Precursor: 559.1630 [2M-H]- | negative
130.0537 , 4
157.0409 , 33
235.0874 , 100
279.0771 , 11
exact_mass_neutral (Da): 280.0848
Formula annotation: C16H12N2O3
Structural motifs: carboxylic acid, amide, benzene ring, indole
Identify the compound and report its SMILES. c1c[nH]c2ccc(NC(=O)c3cccc(C(=O)O)c3)cc12
Name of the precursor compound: 3-[(1H-indol-5-yl)carbamoyl]benzoic acid
MS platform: Bruker timsTOF Pro 2
CE: 60 eV
CCS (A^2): 232.8
